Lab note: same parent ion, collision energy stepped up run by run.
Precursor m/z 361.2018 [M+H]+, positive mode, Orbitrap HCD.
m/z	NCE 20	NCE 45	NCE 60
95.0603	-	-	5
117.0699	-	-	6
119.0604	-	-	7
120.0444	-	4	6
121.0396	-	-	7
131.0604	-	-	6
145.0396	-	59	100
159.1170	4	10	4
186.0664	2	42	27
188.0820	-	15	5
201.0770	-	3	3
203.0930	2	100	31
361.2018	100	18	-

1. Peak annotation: 203.0930 C10H11N4O+; 188.0820 C10H10N3O+; 186.0664 C10H8N3O+
2. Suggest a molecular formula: C22H24N4O
3. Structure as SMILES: Cc1c(C(=O)NC(C)c2ccc3c(c2)CCCC3)cnn1-c1ccncc1
